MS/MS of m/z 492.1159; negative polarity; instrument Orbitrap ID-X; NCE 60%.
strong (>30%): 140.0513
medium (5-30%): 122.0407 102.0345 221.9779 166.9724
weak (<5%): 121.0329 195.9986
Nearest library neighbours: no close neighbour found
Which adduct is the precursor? [M+HCOO]-
Monoisotopic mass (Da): 447.1184
So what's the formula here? C22H23ClFN3O2S
Proposed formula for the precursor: C23H24ClFN3O4S-
Calc. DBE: 12
Canonical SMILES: CC(C)(C)c1nc(-c2cccc(Cl)c2)c(CNC(=O)Nc2ccc(CO)c(F)c2)s1
